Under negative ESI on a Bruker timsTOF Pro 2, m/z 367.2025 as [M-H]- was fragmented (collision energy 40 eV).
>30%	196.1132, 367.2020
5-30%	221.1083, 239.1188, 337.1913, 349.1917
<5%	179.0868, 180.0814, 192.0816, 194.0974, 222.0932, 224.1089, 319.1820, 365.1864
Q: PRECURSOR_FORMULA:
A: C22H27N2O3-
Q: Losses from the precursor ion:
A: H2O (water) to 349.1917
Q: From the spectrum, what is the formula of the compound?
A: C22H28N2O3
Q: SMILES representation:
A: Cc1cccc(Nc2ccccc2C(=O)NCC2(CCO)CCOC2)c1C
